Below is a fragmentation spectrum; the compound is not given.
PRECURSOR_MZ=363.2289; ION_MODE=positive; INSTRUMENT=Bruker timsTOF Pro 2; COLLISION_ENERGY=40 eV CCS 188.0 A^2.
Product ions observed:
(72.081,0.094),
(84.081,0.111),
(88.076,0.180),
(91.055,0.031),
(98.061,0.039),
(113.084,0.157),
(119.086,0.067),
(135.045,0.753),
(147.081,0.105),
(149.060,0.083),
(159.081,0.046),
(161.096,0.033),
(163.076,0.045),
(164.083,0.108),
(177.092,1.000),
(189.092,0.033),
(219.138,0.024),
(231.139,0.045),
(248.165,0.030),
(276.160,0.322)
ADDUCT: [M+H]+
FORMULA: C20H30N2O4
SMILES: CC1(C)Cc2cccc(OCC(=O)NCC(C)(C)N3CCOCC3)c2O1
